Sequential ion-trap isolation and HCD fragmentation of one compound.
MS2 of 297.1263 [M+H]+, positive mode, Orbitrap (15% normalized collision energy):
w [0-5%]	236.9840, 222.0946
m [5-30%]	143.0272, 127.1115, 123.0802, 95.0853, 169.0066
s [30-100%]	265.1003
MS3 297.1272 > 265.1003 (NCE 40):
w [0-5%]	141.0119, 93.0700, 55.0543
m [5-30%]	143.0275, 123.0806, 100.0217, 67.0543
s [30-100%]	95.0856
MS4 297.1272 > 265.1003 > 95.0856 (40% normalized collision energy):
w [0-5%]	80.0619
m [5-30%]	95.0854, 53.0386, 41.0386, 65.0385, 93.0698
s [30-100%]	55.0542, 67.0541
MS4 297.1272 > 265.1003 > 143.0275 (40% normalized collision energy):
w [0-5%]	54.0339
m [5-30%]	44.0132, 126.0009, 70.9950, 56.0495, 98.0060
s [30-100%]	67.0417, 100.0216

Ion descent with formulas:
C14H21N2O3S+ -(CH4O)-> C13H17N2O2S+ -(C6H6N2O2S)-> C7H11+
C14H21N2O3S+ -(CH4O)-> C13H17N2O2S+ -(C8H10O)-> C5H7N2OS+
{"formula": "C14H20N2O3S", "smiles": "COC1(C(=O)Nc2csc(C(N)=O)c2)CCCCCC1"}
